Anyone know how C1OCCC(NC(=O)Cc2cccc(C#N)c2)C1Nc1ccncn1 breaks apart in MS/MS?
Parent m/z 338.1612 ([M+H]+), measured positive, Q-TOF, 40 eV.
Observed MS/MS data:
+ (up to 5%): [70.0657,82.0657,95.0607]
++ (5 to 30%): [100.0761,116.0504,122.0728,148.0886,150.0667,160.0882,320.1503,338.1616]
+++ (over 30%): [83.0494,96.0563,108.0565,178.0980,195.1249]
